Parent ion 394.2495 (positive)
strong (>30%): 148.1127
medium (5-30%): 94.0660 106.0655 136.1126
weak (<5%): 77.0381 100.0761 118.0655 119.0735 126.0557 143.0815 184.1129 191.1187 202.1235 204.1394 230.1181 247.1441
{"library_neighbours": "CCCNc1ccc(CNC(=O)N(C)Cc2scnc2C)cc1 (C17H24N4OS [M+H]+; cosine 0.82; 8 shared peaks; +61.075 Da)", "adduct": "[M+H]+", "neutral_mass": "393.2416", "candidate_formulas": "C24H31N3O2 (+1.5 ppm), C18H33F2N3O4 (-4.3 ppm), C18H36FN3O3S (-10.0 ppm); 36 CHNOPSFCl formulas within 10 ppm", "formula": "C24H31N3O2", "fragments": "148.1127 C10H14N+, 136.1126 C9H14N+, 106.0655 C7H8N+", "smiles": "CCCNc1ccc(CNC(=O)N2CCCC3OC(c4ccccc4)CC32)cc1", "instrument": "Bruker timsTOF Pro 2", "collision_energy": "stepped 20/40/60 eV", "ccs": "206.8"}
